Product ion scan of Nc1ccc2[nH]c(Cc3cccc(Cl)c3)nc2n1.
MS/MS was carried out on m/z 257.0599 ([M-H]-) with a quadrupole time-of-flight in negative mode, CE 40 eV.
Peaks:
MAJOR: [257.0585; 230.0487; 156.0570]
MODERATE: [221.0830; 181.0633; 180.0546; 151.0206; 141.0488]
